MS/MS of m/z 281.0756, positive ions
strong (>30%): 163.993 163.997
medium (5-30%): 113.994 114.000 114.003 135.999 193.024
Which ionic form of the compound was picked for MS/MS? [M+H]+. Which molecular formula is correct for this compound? C10H11F3N2O4. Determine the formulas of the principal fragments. 163.997 C7H2NO4+, 135.999 C4HF3NO+, 114.003 C4F2N2+. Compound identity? 2-{[5-(trifluoromethyl)-1,3-oxazol-4-yl]formamido}pentanoic acid. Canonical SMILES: C(CC)C(NC(=O)c1ncoc1C(F)(F)F)C(=O)O. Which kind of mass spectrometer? Bruker timsTOF Pro 2. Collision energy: 40 eV.
